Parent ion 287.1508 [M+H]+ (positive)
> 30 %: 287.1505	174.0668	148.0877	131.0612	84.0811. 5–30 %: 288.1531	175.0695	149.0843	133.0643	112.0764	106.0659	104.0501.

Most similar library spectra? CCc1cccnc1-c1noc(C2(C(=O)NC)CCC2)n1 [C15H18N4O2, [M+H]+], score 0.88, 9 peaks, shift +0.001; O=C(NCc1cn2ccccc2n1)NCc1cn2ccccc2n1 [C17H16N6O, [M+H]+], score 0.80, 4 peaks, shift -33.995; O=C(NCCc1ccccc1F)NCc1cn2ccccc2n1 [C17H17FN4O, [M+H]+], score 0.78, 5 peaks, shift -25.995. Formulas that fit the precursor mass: C9H24Cl2N6 (-1.5 ppm), C15H18N4O2 (+1.9 ppm), C12H22ClF3N2 (+4.1 ppm), C12H24F2O3S (+7.3 ppm), C11H24ClFN2O3 (-8.5 ppm); 23 CHNOPSFCl formulas within 10 ppm. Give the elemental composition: C15H18N4O2. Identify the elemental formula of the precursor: C15H19N4O2+. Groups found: lactam, pyridine. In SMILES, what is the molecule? CCc1cccnc1-c1noc(C2(C)CCCNC2=O)n1. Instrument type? Bruker timsTOF Pro 2. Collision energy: 20/40/60 eV combined. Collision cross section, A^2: 170.8.
